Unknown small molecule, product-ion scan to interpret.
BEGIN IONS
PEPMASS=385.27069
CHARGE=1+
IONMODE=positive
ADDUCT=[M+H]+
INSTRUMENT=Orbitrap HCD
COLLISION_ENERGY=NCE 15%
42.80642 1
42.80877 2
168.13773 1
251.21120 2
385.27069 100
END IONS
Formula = C21H32N6O
Groups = amide, tertiary amine, piperidine
Smiles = CC(C)CN1CCCC(C(=O)NCC(Nc2ncnn3cccc23)C2CC2)C1
